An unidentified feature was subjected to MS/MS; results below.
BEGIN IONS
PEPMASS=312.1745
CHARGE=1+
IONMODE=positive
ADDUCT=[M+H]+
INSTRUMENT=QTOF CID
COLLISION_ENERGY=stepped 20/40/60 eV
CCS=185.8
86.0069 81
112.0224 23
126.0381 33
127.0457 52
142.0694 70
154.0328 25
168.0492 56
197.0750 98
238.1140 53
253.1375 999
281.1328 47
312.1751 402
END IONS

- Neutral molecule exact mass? 311.1667
- Elemental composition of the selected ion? C15H26N3O2S+
- Which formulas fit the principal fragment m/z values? 253.1375 C13H21N2OS+, 197.0750 C9H13N2OS+, 168.0492 C8H10NOS+, 142.0694 C7H12NS+, 86.0069 C3H4NS+
- Label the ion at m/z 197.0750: C9H13N2OS+
- Neutral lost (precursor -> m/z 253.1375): C2H5NO
- What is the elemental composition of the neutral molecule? C15H25N3O2S
- Total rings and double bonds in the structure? 5
- Can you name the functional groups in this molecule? amide; thiazole
- Give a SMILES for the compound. CNC(=O)C(CC(C)C)NC(=O)c1cnc(C(C)(C)C)s1
- Identify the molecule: 2-[(2-tert-butyl-1,3-thiazol-5-yl)formamido]-N,4-dimethylpentanamide
